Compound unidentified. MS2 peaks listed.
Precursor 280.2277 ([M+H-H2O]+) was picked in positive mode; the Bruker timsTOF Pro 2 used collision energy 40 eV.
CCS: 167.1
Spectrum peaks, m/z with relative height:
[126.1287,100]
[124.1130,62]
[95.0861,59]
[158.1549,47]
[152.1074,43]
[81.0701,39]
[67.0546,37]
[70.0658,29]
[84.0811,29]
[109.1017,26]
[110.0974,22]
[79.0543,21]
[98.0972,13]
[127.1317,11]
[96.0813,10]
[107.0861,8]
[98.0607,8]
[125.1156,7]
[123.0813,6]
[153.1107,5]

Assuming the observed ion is [M+H-H2O]+, M is 280.2277 + 17.0033 = 297.2310 Da.
Neutral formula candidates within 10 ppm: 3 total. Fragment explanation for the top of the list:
C17H31NO3 +2.0 ppm, 96%
C10H28FN7O2 +7.2 ppm, 37%
Fragments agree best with C17H31NO3, which has 3 rings plus double bonds and a +2.0 ppm error.
Assign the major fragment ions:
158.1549 C9H20NO+, loss of C8H10O
152.1074 C9H14NO+, loss of C8H16O
126.1287 C8H16N+, loss of C9H14O2
124.1130 C8H14N+, loss of C9H16O2
95.0861 C7H11+, loss of C10H19NO2
84.0811 C5H10N+, loss of C12H20O2
81.0701 C6H9+, loss of C11H21NO2
70.0658 C4H8N+, loss of C13H22O2
67.0546 C5H7+, loss of C12H23NO2
Observed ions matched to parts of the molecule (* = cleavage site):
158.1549 *N1CCCCC(CCOC)C1
126.1287 *CCC1CCCCN(*)C1
124.1130 *CCC1CCCCN(*)C1
95.0861 *CC1(*)CCCCC1
Confirmed: COCCC1CCCCN(C(=O)CC2(O)CCCCC2)C1 (C17H31NO3).
FYI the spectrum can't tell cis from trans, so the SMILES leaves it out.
